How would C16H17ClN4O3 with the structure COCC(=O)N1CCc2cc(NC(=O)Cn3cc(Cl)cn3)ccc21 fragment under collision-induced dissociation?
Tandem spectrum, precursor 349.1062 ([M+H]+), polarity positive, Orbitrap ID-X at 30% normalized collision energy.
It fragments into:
# BIG PEAKS [over 30%]
115.006 [C4H4ClN2+]	187.087 [C11H11N2O+]	289.085 [C14H14ClN4O+]
# MID-SIZE PEAKS [5 to 30%]
45.034 [C2H5O+]	147.092 [C9H11N2+]	159.092 [C10H11N2+]	173.071 [C10H9N2O+]	174.079	206.105	219.113 [C12H15N2O2+]	276.077	349.106 [C16H18ClN4O3+]
# SMALL PEAKS [up to 5%]
145.076 [C9H9N2+]	146.084 [C9H10N2+]	157.076 [C10H9N2+]	175.087 [C10H11N2O+]	207.113 [C11H15N2O2+]	259.074 [C13H12ClN4+]	275.069 [C13H12ClN4O+]	331.096 [C16H16ClN4O2+]
